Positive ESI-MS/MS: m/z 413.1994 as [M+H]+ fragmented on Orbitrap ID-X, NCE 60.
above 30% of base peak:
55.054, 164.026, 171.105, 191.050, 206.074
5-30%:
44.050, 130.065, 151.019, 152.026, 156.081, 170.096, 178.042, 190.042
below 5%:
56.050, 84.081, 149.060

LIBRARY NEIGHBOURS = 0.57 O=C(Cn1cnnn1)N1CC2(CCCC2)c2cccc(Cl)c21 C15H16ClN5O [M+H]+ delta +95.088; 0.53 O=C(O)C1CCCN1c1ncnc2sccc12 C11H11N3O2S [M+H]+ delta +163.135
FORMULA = C24H29ClN2O2
DIAGNOSTIC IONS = 130.065 = indolylmethyl (quinolinium)
SMILES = CC(C)(Cc1c[nH]c2ccc(Cl)cc12)NCCOc1ccccc1OCC1CC1
